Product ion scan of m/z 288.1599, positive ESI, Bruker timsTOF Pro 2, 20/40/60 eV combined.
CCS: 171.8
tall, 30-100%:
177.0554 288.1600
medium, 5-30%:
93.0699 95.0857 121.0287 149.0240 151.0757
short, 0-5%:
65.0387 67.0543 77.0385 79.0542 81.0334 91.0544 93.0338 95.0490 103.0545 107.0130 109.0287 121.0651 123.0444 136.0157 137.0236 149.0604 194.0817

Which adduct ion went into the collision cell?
[M+H]+
Chemical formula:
C17H21NO3
Structure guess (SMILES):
O=C(NCC1CC=CCC1)c1ccc2c(c1)OCCCO2
Give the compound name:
N-[(cyclohex-3-en-1-yl)methyl]-3,4-dihydro-2H-1,5-benzodioxepine-7-carboxamide
